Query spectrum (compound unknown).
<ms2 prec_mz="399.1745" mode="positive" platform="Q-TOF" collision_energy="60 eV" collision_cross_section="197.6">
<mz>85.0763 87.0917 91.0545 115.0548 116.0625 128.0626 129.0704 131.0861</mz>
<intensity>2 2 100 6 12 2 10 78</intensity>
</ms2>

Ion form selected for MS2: [M+H]+
Deduce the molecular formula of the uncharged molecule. C22H26N2O3S
Structure, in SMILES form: O=C(Cc1ccc2c(c1)CCC2)N1CCN(S(=O)(=O)Cc2ccccc2)CC1
